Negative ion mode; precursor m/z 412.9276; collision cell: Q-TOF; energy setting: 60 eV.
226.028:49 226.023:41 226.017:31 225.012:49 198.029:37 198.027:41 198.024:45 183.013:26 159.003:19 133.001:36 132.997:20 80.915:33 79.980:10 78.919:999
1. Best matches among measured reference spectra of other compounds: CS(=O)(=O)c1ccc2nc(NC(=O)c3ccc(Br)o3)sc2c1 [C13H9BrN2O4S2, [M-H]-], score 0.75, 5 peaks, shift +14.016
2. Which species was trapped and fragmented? [M-H]-
3. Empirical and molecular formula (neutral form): C14H11BrN2O4S2
4. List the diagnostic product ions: 78.919 = bromide
5. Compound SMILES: Cc1cc(Br)oc1C(=O)Nc1nc2ccc(S(C)(=O)=O)cc2s1
